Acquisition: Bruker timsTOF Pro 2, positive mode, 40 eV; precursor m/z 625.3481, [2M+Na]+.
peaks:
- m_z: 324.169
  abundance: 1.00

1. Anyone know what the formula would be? C17H23N3O2
